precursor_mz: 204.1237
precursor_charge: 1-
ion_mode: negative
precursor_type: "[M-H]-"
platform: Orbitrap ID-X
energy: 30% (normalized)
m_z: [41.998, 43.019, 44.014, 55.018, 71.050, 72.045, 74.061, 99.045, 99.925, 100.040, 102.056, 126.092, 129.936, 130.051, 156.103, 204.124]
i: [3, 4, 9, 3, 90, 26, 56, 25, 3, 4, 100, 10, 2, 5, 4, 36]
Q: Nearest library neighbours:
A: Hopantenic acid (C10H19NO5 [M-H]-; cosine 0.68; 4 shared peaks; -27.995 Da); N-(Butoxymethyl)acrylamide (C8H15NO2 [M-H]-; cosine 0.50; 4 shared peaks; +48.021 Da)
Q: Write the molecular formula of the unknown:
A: C9H19NO4
Q: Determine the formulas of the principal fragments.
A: 130.051 C5H8NO3-, 126.092 C7H12NO-, 102.056 C4H8NO2-, 99.045 C5H7O2-, 74.061 C3H8NO-, 72.045 C3H6NO-, 71.050 C4H7O-, 44.014 CH2NO-
Q: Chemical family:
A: Fatty amides
Q: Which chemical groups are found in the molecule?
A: amide; alcohol
Q: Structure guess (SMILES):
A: CC(C)(CO)C(O)C(=O)NCCCO
